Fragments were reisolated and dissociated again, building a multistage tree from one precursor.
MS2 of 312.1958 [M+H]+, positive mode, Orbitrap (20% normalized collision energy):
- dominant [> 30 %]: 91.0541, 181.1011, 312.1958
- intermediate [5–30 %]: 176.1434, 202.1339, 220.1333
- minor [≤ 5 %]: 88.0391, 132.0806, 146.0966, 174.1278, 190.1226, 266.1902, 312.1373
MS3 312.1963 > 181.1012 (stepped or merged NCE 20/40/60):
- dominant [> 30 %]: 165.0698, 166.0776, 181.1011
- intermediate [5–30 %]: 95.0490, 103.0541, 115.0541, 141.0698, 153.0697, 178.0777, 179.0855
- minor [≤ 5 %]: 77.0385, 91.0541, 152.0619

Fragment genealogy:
C20H26NO2+ -(C6H13NO2)-> C14H13+
Provide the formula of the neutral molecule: C20H25NO2
Translate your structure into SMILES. CC(C)CC(C(=O)O)N(Cc1ccccc1)Cc1ccccc1
Identified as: N,N-dibenzylleucine
